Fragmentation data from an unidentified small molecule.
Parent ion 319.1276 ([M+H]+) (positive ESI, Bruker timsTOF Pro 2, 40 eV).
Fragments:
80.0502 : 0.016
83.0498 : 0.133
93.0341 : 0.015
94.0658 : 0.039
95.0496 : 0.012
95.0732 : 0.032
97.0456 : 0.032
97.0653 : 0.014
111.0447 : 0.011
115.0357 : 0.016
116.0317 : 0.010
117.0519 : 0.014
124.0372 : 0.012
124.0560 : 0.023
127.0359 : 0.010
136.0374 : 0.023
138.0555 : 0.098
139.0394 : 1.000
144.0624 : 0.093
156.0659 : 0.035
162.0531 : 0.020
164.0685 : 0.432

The [M+H]+ assignment implies a neutral mass of 319.1276 - 1.0073 = 318.1203 Da.
Of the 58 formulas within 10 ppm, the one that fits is C14H17F3N2O3 (+3.8 ppm, RDBE 6).
Interpretation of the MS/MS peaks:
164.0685 C7H9F3N+, loss of C7H9NO3
156.0659 C7H10NO3+, loss of C7H8F3N
144.0624 C7H8F2N+, loss of C7H10FNO3
139.0394 C7H7O3+, loss of C7H11F3N2
95.0732 C6H9N+, loss of C8H9F3NO3
83.0498 C5H7O+, loss of C9H11F3N2O2
Hence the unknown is Cc1cc(CO)oc1C(=O)NCC12CNCC1(C(F)(F)F)C2, corresponding to C14H17F3N2O3.
